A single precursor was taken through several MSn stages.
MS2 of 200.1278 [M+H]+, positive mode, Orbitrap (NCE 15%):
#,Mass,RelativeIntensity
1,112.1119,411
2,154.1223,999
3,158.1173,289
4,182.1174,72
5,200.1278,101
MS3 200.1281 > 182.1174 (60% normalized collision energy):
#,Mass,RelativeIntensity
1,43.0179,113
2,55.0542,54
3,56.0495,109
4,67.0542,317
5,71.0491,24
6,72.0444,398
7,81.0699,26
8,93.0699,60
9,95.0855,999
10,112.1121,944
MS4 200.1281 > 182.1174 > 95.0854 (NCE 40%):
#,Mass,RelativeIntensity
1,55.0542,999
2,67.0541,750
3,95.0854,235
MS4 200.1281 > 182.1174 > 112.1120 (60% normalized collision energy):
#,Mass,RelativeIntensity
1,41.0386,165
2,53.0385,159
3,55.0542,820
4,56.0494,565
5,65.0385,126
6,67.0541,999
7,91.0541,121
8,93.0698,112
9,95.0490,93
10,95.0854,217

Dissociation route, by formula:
C10H18NO3+ -(H2O)-> C10H16NO2+ -(C3H5NO2)-> C7H11+
C10H18NO3+ -(H2O)-> C10H16NO2+ -(C3H2O2)-> C7H14N+
FORMULA: C10H17NO3
SMILES: CC(=O)NC1(C(=O)O)CCC(C)CC1
